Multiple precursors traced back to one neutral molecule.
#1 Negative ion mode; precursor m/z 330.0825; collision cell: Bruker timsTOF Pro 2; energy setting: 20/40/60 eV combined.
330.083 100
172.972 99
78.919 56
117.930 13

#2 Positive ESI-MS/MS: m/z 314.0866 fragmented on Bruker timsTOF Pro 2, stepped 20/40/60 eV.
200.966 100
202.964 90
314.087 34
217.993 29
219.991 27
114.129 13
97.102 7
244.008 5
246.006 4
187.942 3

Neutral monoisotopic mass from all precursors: 331.0898 from 330.0825 as [M-H]-; 331.0899 from 314.0866 as [M+H-H2O]+.
Q: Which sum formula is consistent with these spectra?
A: C13H22BrN3O2
Q: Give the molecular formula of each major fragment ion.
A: from the [M-H]- precursor, 172.972 C5H6BrN2-; 78.919 Br-
Q: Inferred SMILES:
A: OC(C)(C)C(NC(=O)c1[nH]nc(CC)c1Br)C(C)C
Q: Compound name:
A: 4-bromo-3-ethyl-N-[(3S)-2-hydroxy-2,4-dimethylpentan-3-yl]-1H-pyrazole-5-carboxamide
